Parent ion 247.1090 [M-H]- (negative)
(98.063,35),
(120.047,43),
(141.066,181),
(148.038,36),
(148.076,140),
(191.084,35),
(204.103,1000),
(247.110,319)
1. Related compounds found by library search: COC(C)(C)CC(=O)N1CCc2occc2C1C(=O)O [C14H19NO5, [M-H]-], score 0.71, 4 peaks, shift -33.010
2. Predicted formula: C13H16N2O3
3. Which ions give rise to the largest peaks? 204.103 C12H14NO2-; 191.084 C10H11N2O2-; 148.076 C9H10NO-; 141.066 C6H9N2O2-; 120.047 C7H6NO-
4. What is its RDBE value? 7
5. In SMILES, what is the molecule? CC1NC(=O)N(Cc2cccc(O)c2)C(=O)C1C
6. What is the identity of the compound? 3-[(3-hydroxyphenyl)methyl]-5,6-dimethyl-1,3-diazinane-2,4-dione
7. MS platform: Bruker timsTOF Pro 2
8. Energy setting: 20/40 eV combined
9. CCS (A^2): 158.1
